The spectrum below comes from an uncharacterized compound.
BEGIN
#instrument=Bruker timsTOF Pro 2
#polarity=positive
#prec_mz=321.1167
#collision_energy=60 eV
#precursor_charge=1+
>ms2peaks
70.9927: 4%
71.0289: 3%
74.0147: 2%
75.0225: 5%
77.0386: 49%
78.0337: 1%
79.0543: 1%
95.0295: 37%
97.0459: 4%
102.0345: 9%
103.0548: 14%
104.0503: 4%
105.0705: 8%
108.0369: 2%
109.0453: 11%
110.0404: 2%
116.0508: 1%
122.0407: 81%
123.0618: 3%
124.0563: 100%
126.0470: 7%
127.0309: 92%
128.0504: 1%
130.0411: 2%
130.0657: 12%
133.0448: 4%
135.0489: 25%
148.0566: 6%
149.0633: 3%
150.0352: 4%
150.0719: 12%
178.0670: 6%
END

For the [M+H]+ case the neutral comes to 321.1167 - 1.0073 = 320.1094 Da.
formula_candidates=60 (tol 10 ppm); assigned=C15H14F2N4O2; error=+2.9 ppm; rdbe=10
Sub-formulas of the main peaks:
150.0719 C9H9FN+, loss of C6H6FN3O2
150.0352 C8H5FNO+, loss of C7H10FN3O
133.0448 C9H6F+, loss of C6H9FN4O2
109.0453 C7H6F+, loss of C8H9FN4O2; fluorobenzyl
103.0548 C8H7+, loss of C7H8F2N4O2
95.0295 C6H4F+, loss of C9H11FN4O2
77.0386 C6H5+, loss of C9H10F2N4O2; phenyl
75.0225 C6H3+, loss of C9H12F2N4O2
The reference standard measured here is 4-fluoro-N-[1-(2-fluorophenyl)-2-oxopyrrolidin-3-yl]-5-methyl-1H-pyrazole-3-carboxamide, C15H14F2N4O2, C1CC(NC(=O)c2n[nH]c(C)c2F)C(=O)N1c1ccccc1F.
